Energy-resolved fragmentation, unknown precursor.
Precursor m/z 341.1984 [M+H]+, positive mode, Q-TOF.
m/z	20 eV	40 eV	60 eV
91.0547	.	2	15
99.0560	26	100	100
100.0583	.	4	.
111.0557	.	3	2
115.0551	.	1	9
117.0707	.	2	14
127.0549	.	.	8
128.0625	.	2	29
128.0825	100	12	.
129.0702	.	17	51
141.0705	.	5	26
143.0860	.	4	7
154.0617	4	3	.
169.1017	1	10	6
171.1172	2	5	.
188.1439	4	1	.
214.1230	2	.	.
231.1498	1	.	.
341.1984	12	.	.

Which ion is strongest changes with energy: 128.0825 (C5H10N3O+) at the low end, 99.0560 (C4H7N2O+) at the high end.
fragments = 169.1017 C13H13+; 141.0705 C11H9+; 129.0702 C10H9+; 128.0825 C5H10N3O+; 128.0625 C10H8+; 117.0707 C9H9+; 99.0560 C4H7N2O+; 91.0547 C7H7+
formula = C19H24N4O2
name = 3-[2-(3-methyl-1,2,4-oxadiazol-5-yl)ethyl]-1-{tricyclo[8.2.1.0,3,8]trideca-3,5,7-trien-13-yl}urea
smiles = Cc1noc(CCNC(=O)NC2C3CCC2Cc2ccccc2C3)n1
